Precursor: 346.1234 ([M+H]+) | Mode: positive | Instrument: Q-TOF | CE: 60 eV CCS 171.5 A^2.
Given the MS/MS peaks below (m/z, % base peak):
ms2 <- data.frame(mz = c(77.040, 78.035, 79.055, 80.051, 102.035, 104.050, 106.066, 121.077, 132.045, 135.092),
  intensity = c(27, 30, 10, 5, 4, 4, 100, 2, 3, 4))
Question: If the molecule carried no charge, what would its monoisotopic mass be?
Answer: 345.1147
Question: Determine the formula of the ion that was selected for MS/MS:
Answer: C17H20N3O3S+
Question: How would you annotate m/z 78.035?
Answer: C5H4N+
Question: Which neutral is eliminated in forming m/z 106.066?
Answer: C10H12N2O3S
Question: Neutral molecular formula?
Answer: C17H19N3O3S
Question: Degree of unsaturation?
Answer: 10
Question: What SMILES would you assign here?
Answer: CCN(C(C)c1cccnc1)S(=O)(=O)Cc1noc2ccccc12
